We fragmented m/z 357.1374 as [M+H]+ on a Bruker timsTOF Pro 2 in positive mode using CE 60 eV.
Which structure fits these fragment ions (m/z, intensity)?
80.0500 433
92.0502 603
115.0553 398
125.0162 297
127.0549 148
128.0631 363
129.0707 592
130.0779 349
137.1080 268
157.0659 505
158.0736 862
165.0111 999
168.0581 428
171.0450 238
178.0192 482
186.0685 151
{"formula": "C20H21ClN2O2", "smiles": "CCN(Cc1ccccn1)C(=O)C1CC12CCOc1ccc(Cl)cc12"}
